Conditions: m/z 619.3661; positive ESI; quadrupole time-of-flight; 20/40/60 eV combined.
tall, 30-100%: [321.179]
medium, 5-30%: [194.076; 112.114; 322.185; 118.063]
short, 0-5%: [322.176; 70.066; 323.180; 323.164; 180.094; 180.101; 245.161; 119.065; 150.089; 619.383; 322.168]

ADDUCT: [2M+Na]+
FORMULA: C15H26N2O4
DIAGNOSTIC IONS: 70.066 = pyrrolinium (proline/pyrrolidine immonium)
SMILES: N1(C(=O)CN2CCC(C)CC2)CCCC1(COC)C(=O)O
NAME: 2-(methoxymethyl)-1-[2-(4-methylpiperidin-1-yl)acetyl]pyrrolidine-2-carboxylic acid
